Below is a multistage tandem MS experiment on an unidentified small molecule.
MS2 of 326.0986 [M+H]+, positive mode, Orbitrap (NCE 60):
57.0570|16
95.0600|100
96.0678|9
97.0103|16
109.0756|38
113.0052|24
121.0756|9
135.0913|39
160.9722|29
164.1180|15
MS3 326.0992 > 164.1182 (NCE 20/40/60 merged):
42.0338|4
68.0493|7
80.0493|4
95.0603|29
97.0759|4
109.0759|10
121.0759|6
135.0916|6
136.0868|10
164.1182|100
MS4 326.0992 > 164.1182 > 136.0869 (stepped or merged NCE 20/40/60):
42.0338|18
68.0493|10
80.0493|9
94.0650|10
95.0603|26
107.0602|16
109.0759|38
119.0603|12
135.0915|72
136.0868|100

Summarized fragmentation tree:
C14H20N3O2S2+ -(C5H6O2S2)-> C9H14N3+ -(C2H4)-> C7H10N3+
formula: C14H19N3O2S2
smiles: Cc1ccc(S(=O)(=O)N2CCCC(c3ccn(C)n3)C2)s1
